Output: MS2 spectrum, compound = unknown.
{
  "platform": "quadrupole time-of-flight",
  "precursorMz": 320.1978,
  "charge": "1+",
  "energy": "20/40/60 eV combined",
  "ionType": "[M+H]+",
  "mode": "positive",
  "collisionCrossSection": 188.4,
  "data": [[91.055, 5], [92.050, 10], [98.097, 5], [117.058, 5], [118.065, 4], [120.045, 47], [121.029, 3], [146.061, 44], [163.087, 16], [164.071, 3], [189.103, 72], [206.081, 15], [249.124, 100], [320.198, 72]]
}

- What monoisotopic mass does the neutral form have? 319.1896
- Precursor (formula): C17H26N3O3+
- Which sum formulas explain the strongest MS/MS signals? 249.124 C13H17N2O3+; 189.103 C11H13N2O+; 163.087 C9H11N2O+; 146.061 C9H8NO+; 120.045 C7H6NO+
- Annotate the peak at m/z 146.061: C9H8NO+
- Losses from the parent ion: C4H9N (pyrrolidine) to 249.124
- Which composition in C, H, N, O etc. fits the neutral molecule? C17H25N3O3
- From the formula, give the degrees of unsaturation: 7
- Please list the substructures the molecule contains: amide; methoxy; tertiary amine; benzene ring; pyrrolidine
- Deduced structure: COC(C)C(=O)Nc1ccc(C(=O)NCCN2CCCC2)cc1
